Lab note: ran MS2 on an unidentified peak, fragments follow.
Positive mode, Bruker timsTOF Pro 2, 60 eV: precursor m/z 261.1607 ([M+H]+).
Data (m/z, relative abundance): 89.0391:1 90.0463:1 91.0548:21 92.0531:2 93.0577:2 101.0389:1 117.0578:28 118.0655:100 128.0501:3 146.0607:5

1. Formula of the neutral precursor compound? C15H20N2O2
2. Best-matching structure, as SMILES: CC1(C)C(O)CC1NC(=O)C1CC1c1cccnc1
